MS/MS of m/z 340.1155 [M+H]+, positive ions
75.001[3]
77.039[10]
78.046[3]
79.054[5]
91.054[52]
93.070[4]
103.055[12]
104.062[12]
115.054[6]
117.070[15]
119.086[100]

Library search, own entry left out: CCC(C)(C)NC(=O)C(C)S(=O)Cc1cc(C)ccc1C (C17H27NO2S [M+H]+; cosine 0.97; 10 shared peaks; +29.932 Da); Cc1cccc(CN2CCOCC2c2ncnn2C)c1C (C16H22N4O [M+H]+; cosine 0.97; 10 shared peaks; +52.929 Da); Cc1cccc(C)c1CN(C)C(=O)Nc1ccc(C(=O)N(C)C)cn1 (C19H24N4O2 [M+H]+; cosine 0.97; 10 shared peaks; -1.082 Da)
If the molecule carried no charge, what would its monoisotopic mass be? 339.1075
Formulas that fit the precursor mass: C15H21N3O2S2 (+2.1 ppm), C14H23ClFNO3S (+3.3 ppm), C13H23FNO4PS (+3.8 ppm), C16H22NO3PS (+7.1 ppm), C14H20F3NO3S (-10.0 ppm); 71 CHNOPSFCl formulas within 10 ppm
Elemental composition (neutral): C15H21N3O2S2
Connectivity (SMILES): Cc1cccc(C)c1CS(=O)(=O)c1nnc(NCC(C)C)s1
Instrument: Bruker timsTOF Pro 2
Collision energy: 60 eV
CCS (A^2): 178.2
